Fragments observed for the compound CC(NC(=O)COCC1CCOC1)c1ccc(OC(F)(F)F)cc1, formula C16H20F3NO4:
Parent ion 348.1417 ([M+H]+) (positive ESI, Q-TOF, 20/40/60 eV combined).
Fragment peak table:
mz:76.039 ab:0.03 <C2H6NO2+>
mz:77.039 ab:0.13 <C6H5+>
mz:85.065 ab:0.03 <C5H9O+>
mz:103.054 ab:0.41 <C8H7+>
mz:123.061 ab:0.05
mz:160.098 ab:0.19 <C7H14NO3+>
mz:189.053 ab:1.00 <C9H8F3O+>
Collision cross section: 181.1
